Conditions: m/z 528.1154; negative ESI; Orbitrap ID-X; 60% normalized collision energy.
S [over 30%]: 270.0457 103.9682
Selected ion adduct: [M-H]-. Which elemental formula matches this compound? C29H24ClN3O3S. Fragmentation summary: 103.9682 CN2O2S-. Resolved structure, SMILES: c1(-c2ccc(CN(Cc3ccc(C)cc3)C(=O)c3ccccc3Cl)cc2)ccccc1S(=O)(=O)NC#N.
